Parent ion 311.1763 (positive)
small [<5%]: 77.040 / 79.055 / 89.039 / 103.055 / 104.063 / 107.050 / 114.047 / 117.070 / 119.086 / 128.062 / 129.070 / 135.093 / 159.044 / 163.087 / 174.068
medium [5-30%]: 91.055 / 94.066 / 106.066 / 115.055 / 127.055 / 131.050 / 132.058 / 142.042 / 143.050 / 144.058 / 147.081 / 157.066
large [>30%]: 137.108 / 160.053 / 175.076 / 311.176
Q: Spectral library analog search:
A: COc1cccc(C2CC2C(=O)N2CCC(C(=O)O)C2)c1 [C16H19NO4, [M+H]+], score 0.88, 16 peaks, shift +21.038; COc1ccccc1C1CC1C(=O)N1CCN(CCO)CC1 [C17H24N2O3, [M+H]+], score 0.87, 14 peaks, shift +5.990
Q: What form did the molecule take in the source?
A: [M+H]+
Q: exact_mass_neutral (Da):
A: 310.1681
Q: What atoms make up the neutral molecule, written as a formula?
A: C19H22N2O2
Q: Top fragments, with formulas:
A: 175.076 C11H11O2+; 160.053 C10H8O2+; 137.108 C8H13N2+; 131.050 C9H7O+; 106.066 C7H8N+
Q: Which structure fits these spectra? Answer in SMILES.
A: COc1cccc(C2CC2C(=O)N(C)Cc2cccc(C)n2)c1
Q: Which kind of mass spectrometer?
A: Bruker timsTOF Pro 2
Q: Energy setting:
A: stepped 20/40/60 eV
Q: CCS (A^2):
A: 180.6
